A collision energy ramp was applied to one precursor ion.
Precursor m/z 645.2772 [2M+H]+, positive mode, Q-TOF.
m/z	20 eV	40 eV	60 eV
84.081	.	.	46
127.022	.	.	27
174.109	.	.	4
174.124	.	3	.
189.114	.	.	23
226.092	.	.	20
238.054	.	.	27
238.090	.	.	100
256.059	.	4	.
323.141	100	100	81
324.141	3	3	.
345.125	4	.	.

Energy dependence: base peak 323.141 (C16H23N2O3S+) at low CE -> 238.090 (C12H16NO2S+) at high CE.
Question: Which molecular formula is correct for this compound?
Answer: C16H22N2O3S
Question: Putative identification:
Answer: N-{[3-(piperidine-1-sulfonyl)phenyl]methyl}cyclopropanecarboxamide
Question: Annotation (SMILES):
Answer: O=C(NCc1cccc(S(=O)(=O)N2CCCCC2)c1)C1CC1
